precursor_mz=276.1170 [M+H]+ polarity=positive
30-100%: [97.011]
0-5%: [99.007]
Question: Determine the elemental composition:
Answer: C14H17N3OS
Question: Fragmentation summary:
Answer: 97.011 C5H5S+
Question: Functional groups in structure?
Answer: amide, thiophene, pyrazole
Question: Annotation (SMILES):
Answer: CCN(Cc1cccs1)C(=O)c1cc(C2CC2)[nH]n1
Question: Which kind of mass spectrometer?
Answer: Bruker timsTOF Pro 2
Question: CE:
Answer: 40 eV
Question: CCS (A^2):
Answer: 164.2
